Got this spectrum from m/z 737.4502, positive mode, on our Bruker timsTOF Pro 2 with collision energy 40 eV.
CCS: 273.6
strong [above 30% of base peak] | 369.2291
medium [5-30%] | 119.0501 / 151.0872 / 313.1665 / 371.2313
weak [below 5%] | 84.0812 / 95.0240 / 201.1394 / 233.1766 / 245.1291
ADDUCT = [2M+H]+
FORMULA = C21H28N4O2
SMILES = Cc1ccccc1C(=O)NC1CCN(C(=O)c2cnn(C(C)(C)C)c2)CC1
